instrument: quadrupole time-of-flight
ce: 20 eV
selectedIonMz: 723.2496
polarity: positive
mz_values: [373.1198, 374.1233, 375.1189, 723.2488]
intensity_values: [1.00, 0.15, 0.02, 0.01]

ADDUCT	[2M+Na]+
NEUTRAL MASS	350.1300
FORMULA	C17H22N2O4S
